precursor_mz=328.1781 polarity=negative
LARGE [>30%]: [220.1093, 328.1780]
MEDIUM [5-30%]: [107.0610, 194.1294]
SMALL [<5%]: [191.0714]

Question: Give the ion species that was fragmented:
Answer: [M-H]-
Question: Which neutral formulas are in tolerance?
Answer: C9H25ClFN9O (-0.3 ppm), C17H23N5O2 (+0.6 ppm), C15H22F3N5 (+8.0 ppm); 26 CHNOPSFCl formulas within 10 ppm
Question: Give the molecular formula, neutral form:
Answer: C17H23N5O2
Question: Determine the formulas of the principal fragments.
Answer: 220.1093 C11H14N3O2-, 194.1294 C10H16N3O-, 107.0610 C6H7N2-
Question: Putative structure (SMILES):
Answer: CCn1nc(C)c(C(=O)N(C)CC(=O)Nc2cc(C)ccn2)c1C
Question: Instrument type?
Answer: Bruker timsTOF Pro 2
Question: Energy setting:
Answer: 20 eV
Question: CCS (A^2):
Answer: 184.5
